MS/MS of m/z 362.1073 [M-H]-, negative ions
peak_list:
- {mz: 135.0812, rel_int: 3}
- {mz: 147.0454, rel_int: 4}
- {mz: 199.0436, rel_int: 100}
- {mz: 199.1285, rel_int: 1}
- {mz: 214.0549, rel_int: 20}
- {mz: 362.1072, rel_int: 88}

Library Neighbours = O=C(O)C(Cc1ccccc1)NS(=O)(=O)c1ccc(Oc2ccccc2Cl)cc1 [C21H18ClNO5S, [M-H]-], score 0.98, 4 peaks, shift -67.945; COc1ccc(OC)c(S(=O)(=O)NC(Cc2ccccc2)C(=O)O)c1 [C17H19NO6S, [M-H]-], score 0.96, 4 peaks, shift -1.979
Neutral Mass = 363.1140
Candidate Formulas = C18H21NO5S (+1.5 ppm), C20H18N3O2P (+2.5 ppm), C11H24ClF2N5S2 (+4.4 ppm), C16H24ClFNO3P (-5.7 ppm); 95 CHNOPSFCl formulas within 10 ppm
Formula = C18H21NO5S
Fragments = 214.0549 C9H12NO3S-, 199.0436 C9H11O3S-, 147.0454 C9H7O2-, 135.0812 C9H11O-
Smiles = O=C(O)C(Cc1ccccc1)NS(=O)(=O)c1ccc(OC)c(C)c1C
Instrument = Bruker timsTOF Pro 2
Collision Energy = 20 eV
Ccs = 186.2
